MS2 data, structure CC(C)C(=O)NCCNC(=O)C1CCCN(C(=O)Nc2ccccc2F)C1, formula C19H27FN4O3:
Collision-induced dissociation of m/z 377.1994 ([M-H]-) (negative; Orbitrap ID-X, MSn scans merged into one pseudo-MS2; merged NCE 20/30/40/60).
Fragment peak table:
41.9984	41	CNO-
58.0297	26	C2H4NO-
86.0611	48	C4H8NO-
101.0720	9	C4H9N2O-
127.0878	36	C6H11N2O-
129.1033	49	C6H13N2O-
170.1297	17	C8H16N3O-
240.1716	100	C12H22N3O2-
